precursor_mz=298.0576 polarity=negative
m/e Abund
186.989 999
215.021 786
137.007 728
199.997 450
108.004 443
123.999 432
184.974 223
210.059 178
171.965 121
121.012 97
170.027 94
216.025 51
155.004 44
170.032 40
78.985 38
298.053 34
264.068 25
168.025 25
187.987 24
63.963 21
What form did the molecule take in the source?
[M-H]-
Possible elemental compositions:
C13H17NO3S2 (-0.4 ppm), C14H5N9 (-6.4 ppm), C11H16F3NOS2 (+7.8 ppm), C9H17NO8S (-8.7 ppm); 44 CHNOPSFCl formulas within 10 ppm
Best-fit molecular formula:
C13H17NO3S2
Molecular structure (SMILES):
C=CCNC(=O)C(C)Sc1ccc(S(C)(=O)=O)cc1
Instrument:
Bruker timsTOF Pro 2
CE:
stepped 20/40/60 eV
CCS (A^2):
170.2
